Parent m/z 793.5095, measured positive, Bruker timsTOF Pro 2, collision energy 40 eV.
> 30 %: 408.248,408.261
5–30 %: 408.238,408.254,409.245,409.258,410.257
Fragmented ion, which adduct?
[2M+Na]+
What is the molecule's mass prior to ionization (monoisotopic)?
385.2590
Assigned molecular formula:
C20H31N7O
